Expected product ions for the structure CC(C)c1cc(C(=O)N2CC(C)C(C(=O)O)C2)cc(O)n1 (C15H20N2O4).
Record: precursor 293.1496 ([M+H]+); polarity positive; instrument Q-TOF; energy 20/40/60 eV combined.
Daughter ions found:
77.0388	5
91.0545	9
93.0675	7
118.0653	4
122.0606	4
123.0678	4
136.0761	8
137.0831	5
138.0908	3
164.0709	15
277.1186	3
293.1501	100
Collision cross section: 173.2
